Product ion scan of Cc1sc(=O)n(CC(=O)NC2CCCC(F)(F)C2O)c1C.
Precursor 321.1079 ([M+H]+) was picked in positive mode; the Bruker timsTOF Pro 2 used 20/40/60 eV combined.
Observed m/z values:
87.0267	23
114.0376	100	C5H8NS+
142.0324	84	C6H8NOS+
170.0274	96	C7H8NO2S+
303.0977	4	C13H17F2N2O2S+
321.1076	3	C13H19F2N2O3S+
CCS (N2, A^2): 170.2
